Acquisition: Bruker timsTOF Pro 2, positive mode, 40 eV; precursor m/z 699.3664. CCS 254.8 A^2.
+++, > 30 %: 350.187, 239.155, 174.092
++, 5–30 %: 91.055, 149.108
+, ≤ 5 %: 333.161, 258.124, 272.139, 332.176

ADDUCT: [2M+H]+
FORMULA: C21H23N3O2
FRAGMENTS: 350.187 C21H24N3O2+; 239.155 C16H19N2+; 174.092 C11H12NO+
SMILES: O=C1CCC(C(=O)N2CCCN(Cc3ccccc3)c3ccccc32)N1
